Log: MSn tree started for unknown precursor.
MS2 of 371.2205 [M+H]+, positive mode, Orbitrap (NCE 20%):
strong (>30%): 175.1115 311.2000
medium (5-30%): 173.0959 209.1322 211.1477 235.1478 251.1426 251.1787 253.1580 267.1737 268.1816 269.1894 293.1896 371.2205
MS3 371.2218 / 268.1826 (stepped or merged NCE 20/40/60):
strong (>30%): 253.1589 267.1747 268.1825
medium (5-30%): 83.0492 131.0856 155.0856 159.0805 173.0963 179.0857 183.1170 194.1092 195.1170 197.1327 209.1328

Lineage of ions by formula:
C23H31O4+, minus C4H7O3 gives C19H24O+
formula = C23H30O4
class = Pregnane steroids
smiles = CC(=O)OC1(C(C)=O)CCC2C3C=C(C)C4=CC(=O)CCC4C3CCC21C
name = Nomegestrol acetate
